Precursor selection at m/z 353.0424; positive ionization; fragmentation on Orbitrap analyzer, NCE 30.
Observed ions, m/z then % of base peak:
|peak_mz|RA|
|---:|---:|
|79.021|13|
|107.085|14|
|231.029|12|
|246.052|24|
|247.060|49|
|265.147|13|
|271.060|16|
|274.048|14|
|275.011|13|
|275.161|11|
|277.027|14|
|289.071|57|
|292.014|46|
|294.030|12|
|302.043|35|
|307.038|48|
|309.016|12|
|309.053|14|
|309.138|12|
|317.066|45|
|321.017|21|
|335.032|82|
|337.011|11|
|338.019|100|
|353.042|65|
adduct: [M+H]+
neutral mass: 352.0350
candidate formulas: C16H13ClO7 (+0.4 ppm), C13H15F2O5PS (+1.5 ppm), C8H10F5N4O4P (-2.4 ppm), C10H22ClO5PS2 (+4.7 ppm); 78 CHNOPSFCl formulas within 5 ppm
formula: C16H13ClO7
fragments: 338.019 C15H11ClO7+, 335.032 C16H12ClO6+, 289.071 C15H13O6+
class: Phenylpropanoids and polyketides / Isocoumarins and derivatives
groups: ketone; phenol; alcohol; methoxy; benzene ring
smiles: COC1=C(Cl)C(C)(O)c2c(oc(=O)c3c(O)cc(OC)cc23)C1=O
name: (1R)-2-chloro-1,7-dihydroxy-3,9-dimethoxy-1-methylbenzo[c]chromene-4,6-dione
